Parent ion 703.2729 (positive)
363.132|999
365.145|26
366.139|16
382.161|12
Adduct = [2M+Na]+
Formula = C19H20N2O4
Fragments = 363.132 C19H20N2NaO4+
Instrument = Bruker timsTOF Pro 2
Collision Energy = stepped 20/40/60 eV
Ccs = 253.8
